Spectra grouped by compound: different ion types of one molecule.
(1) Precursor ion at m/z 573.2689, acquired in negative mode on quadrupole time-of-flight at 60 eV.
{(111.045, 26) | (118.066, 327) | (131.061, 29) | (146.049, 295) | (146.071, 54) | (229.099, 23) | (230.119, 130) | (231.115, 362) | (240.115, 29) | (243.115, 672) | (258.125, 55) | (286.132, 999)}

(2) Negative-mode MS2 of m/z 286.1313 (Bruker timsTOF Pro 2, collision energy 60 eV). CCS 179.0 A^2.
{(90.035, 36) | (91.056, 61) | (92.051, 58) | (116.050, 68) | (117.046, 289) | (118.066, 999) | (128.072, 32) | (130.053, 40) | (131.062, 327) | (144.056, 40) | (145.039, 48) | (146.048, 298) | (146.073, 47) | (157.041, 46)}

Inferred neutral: 287.1381 from 573.2689 as [2M-H]-, 287.1386 from 286.1313 as [M-H]-
Molecular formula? C14H17N5O2. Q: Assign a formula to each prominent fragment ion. from the [M-H]- precursor, 144.056 C8H6N3-; 118.066 C8H8N-; 116.050 C8H6N-; 92.051 C6H6N-; 91.056 C7H7-. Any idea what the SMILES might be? O=C(Nc1cccc(Cc2nn[nH]n2)c1)C1CCCCO1.
